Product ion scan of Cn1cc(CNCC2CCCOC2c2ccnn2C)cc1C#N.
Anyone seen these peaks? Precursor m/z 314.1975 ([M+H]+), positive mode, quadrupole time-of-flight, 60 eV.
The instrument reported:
strong (>30%): 119.061 [C7H7N2+]
medium (5-30%): 65.039 [C5H5+] 78.034 [C5H4N+] 92.050 [C6H6N+] 103.030 [C6H3N2+] 118.053 [C7H6N2+]
weak (<5%): 93.045 [C5H5N2+]
Collision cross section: 178.6
